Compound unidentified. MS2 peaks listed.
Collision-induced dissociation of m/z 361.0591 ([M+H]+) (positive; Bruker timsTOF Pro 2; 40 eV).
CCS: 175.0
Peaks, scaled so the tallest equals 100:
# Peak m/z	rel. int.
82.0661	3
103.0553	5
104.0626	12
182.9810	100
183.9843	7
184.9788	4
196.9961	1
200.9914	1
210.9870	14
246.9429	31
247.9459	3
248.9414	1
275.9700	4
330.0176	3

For [M+H]+ the neutral molecule weighs 361.0591 - 1.0073 = 360.0518.
Elemental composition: C14H21BrN2O2S, +3.1 ppm, RDBE 5.
How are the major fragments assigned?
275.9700 C9H11BrNO2S+, loss of C5H11N
246.9429 C8H8BrO2S+, loss of C6H14N2
182.9810 C8H8Br+, loss of C6H14N2O2S
104.0626 C8H8+, loss of C6H14BrN2O2S
103.0553 C8H7+, loss of C6H15BrN2O2S
82.0661 C5H8N+, loss of C9H14BrNO2S
Parts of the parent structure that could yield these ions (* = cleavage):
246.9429 *S(=O)(=O)c1cc(C)c(Br)cc1C
182.9810 *c1cc(C)c(Br)cc1C
104.0626 *c1cc(C)c(*)cc1C
103.0553 *c1cc(C)c(*)cc1C
Assigned: 1-(4-bromo-2,5-dimethylbenzenesulfonyl)-N-methylpiperidin-4-amine / C14H21BrN2O2S / CNC1CCN(S(=O)(=O)c2cc(C)c(Br)cc2C)CC1
